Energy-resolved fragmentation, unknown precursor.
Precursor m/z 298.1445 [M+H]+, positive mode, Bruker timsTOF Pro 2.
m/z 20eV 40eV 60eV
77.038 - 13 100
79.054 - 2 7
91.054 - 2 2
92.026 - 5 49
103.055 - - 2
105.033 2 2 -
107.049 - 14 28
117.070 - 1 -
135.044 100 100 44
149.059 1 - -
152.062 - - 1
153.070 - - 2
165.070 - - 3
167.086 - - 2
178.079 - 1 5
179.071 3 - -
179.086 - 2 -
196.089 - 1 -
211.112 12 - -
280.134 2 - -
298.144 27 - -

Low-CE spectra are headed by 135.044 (C8H7O2+); high-CE spectra are headed by 77.038 (C6H5+).
- Give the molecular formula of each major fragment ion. 135.044 C8H7O2+; 107.049 C7H7O+; 92.026 C6H4O+; 77.038 C6H5+
- Composition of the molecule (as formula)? C18H19NO3
- What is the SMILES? COc1ccc(C(=O)N2CCOC(c3ccccc3)C2)cc1
